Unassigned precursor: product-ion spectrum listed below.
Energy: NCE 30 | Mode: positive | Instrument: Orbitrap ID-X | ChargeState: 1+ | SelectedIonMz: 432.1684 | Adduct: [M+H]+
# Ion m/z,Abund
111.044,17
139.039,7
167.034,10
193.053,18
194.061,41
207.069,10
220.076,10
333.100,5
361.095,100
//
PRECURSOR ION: C22H27ClN3O4+
FORMULA: C22H26ClN3O4
GROUPS: amide, tertiary amine, aniline nitrogen, benzene ring, piperazine, pyrrolidine, aryl chloride
SMILES: O=C(COc1coc(CN2CCN(c3cccc(Cl)c3)CC2)cc1=O)N1CCCC1
